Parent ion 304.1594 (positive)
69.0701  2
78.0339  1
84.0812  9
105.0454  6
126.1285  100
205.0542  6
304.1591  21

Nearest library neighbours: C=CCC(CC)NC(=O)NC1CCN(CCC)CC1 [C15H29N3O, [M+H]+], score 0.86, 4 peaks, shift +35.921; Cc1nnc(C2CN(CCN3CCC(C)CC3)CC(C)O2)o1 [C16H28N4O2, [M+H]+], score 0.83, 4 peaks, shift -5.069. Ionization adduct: [M+H]+. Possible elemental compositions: C10H24F2N3O3P (-0.7 ppm), C15H21N5S (+1.2 ppm), C11H21N5O5 (-7.1 ppm); 20 CHNOPSFCl formulas within 10 ppm. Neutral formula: C15H21N5S. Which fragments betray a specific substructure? 84.0812 = tetrahydropyridinium (piperidine type). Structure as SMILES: CC1CCN(CCSc2n[nH]c(-c3ccccn3)n2)CC1. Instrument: Bruker timsTOF Pro 2. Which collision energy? 20/40/60 eV combined. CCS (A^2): 168.9.
